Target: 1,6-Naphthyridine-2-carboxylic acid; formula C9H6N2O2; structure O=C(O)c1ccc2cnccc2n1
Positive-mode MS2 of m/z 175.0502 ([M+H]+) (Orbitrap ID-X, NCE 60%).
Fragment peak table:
#1 51.0227 ... 12
#2 77.0382 ... 9
#3 78.0335 ... 24
#4 95.0488 ... 17
#5 96.0440 ... 100
#6 102.0335 ... 23
#7 104.0491 ... 71
#8 120.0440 ... 10
#9 121.0393 ... 13
#10 129.0443 ... 65 C8H5N2+
#11 131.0600 ... 93 C8H7N2+
#12 147.0549 ... 32 C8H7N2O+
